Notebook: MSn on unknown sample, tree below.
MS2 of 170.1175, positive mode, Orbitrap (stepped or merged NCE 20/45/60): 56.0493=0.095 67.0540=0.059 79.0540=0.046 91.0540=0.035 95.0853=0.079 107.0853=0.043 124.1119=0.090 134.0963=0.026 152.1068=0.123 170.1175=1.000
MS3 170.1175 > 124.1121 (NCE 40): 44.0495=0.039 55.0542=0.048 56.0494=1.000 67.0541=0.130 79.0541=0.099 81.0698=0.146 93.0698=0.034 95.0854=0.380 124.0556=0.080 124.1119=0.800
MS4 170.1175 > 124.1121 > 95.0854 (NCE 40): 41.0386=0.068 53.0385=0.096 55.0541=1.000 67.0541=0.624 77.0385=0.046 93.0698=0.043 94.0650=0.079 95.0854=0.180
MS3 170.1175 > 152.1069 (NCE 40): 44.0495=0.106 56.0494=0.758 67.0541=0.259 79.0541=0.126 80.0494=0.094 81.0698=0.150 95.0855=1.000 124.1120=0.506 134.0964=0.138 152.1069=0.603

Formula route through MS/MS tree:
C9H16NO2+ -(CH2O2)-> C8H14N+ -(CH3N)-> C7H11+
C9H16NO2+ -(H2O)-> C9H14NO+
1. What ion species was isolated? [M+H]+
2. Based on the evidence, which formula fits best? C9H15NO2
3. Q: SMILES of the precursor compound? O=C(O)C1C2CCCC1CNC2
